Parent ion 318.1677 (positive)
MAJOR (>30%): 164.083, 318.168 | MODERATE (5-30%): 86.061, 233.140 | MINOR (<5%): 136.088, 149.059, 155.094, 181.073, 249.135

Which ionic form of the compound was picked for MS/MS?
[M+H]+
Which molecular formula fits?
C14H19N7O2
Functional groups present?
alcohol; urea; pyridine; pyrrolidine
Annotation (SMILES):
CN(C)c1ccc(NC(=O)N2CC(O)C(n3ccnn3)C2)cn1
Instrument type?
Bruker timsTOF Pro 2
Collision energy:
20 eV
Collision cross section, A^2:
176.7
